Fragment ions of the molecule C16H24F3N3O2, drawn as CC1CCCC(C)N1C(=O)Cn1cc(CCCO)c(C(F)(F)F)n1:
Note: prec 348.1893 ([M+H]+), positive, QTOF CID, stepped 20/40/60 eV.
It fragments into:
**over 30%** 348.1901 [C16H25F3N3O2+]
**5 to 30%** 207.0748 [C8H10F3N2O+] 252.0960 [C9H13F3N3O2+] 189.0641 [C8H8F3N2+] 278.1119 [C11H15F3N3O2+] 206.0541 [C7H7F3N3O+] 192.0773 178.0595 [C6H7F3N3+]
**up to 5%** 97.1021 [C7H13+] 234.0854 [C9H11F3N3O+] 308.1778 [C16H23FN3O2+] 163.0482 [C6H6F3N2+] 141.0265 161.0346 [C8H5N2O2+] 112.1129 [C7H14N+] 330.1790 [C16H23F3N3O+] 212.0833 [C9H11FN3O2+]
CCS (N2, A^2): 183.5
